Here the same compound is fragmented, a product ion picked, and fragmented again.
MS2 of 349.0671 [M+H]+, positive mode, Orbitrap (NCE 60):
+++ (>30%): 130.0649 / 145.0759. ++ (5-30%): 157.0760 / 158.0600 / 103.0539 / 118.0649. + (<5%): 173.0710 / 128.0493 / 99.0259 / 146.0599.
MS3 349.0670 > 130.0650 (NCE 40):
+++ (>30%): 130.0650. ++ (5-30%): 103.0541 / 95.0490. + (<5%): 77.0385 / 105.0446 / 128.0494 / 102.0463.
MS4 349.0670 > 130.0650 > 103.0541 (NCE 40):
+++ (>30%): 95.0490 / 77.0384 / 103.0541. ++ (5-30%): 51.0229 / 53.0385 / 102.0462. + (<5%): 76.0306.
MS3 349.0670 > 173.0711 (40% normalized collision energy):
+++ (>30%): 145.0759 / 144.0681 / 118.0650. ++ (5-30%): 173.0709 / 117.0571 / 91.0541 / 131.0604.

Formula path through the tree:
C16H17N2O3S2+ -(C7H9NO3S2)-> C9H8N+ -(CHN)-> C8H7+
C16H17N2O3S2+ -(C6H8O2S2)-> C10H9N2O+
- Give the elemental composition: C16H16N2O3S2
- What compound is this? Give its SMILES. CCc1ccc(S(=O)(=O)NCc2cccnc2-c2ccco2)s1
